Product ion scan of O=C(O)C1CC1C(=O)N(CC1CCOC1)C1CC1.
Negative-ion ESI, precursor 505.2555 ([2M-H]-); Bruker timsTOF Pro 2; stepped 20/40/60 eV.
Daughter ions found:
124.0759:4 = C7H10NO-
168.1027:9 = C9H14NO2-
252.1242:100 = C13H18NO4-
